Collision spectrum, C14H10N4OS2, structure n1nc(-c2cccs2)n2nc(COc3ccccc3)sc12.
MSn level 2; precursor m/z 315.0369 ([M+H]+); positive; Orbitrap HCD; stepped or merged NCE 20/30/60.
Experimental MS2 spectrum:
57.9868:6%  79.0539:4%[C6H7+]  85.9929:3%  95.0487:5%[C6H7O+]  105.0443:3%  107.0489:7%[C7H7O+]  108.9976:4%  110.0055:45%  126.9666:30%  132.0443:2%  134.0056:3%  152.0274:3%  166.9857:5%  183.9996:4%  189.0225:2%  194.9918:30%  222.0027:100%[C8H6N4S2+]  315.0367:68%[C14H11N4OS2+]
